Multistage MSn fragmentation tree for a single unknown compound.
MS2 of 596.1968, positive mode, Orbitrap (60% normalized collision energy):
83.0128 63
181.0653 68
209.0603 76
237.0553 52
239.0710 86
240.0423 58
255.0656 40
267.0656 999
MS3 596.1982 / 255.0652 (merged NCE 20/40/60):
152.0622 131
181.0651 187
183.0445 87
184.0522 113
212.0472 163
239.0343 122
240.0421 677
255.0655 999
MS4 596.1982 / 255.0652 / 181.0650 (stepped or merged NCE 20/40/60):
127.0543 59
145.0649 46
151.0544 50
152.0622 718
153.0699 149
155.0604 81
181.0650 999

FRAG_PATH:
C27H34NO14+, minus C12H23NO10 gives C15H11O4+
Identify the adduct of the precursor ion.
[M+NH4]+
Formula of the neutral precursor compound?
C27H30O14
2D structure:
COc1c(CO)c(OC2OC(COC3OCC(O)C(O)C3O)C(O)C(O)C2O)cc2c1C(=O)c1ccccc1C2=O
Identify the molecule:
damnacanthol-3-O-beta-primeveroside
What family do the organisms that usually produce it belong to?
Rubiaceae
